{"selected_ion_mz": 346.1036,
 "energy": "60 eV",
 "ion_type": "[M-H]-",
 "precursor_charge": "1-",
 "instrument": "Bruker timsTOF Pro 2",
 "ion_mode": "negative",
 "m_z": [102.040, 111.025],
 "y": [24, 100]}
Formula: C17H18FN3O2S
Smiles: O=C(NCc1ccc(Oc2ccc(F)cc2)nc1)N1CCSCC1
